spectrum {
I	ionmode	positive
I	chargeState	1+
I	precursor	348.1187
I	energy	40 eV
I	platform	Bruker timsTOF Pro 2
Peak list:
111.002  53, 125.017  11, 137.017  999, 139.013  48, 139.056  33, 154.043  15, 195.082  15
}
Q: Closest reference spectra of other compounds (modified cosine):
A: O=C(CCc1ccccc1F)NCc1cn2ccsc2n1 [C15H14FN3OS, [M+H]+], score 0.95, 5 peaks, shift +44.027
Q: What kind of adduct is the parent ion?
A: [M+H]+
Q: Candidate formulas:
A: C19H22ClNOS (+1.0 ppm), C17H18FN3O2S (+3.0 ppm), C15H20F2NO4P (+4.7 ppm), C10H18F4N5O2P (-5.8 ppm), C12H21N5O3S2 (+8.2 ppm); 79 CHNOPSFCl formulas within 10 ppm
Q: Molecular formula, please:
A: C17H18FN3O2S
Q: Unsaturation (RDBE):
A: 10
Q: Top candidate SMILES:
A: COc1ccc(CCCC(=O)NCc2cn3ccsc3n2)cc1F
